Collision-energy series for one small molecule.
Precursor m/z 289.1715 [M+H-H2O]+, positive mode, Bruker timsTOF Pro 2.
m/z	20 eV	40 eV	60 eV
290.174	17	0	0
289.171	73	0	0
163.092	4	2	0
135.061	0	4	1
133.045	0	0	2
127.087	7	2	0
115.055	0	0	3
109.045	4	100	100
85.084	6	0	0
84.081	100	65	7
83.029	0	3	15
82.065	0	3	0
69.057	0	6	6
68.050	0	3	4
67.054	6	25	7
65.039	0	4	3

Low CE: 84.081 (C5H10N+) most intense. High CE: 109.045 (C7H6F+) most intense.
1. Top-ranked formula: C17H23FN2O2
2. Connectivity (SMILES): O=C(NCC(O)C1CC1)NCC1(c2ccc(F)cc2)CCC1
